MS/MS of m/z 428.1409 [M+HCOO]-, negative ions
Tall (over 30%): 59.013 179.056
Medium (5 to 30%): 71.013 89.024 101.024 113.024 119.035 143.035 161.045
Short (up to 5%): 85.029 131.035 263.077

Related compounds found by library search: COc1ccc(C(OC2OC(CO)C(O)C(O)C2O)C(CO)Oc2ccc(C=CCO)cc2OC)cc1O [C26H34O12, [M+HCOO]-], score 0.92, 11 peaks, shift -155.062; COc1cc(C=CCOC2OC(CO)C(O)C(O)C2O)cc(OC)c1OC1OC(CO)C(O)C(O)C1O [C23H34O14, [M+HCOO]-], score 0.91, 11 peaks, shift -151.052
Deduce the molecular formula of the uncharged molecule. C14H25NO11
Ontology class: Organic oxygen compounds / Organooxygen compounds
SMILES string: CC(=O)NC1C(O)OC(CO)C(OC2OC(CO)C(O)C(O)C2O)C1O
State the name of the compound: N-acetyllactosamine
Instrument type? Orbitrap ID-X
Which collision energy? merged NCE 15/20/60
